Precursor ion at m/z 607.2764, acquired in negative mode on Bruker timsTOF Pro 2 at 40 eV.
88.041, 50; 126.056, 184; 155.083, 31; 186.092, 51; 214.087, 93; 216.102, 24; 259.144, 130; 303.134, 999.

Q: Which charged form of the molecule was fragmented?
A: [2M-H]-
Q: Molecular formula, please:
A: C16H20N2O4
Q: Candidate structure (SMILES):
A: CN(CC(=O)O)C(=O)C1CC(=O)N(CCc2ccccc2)C1
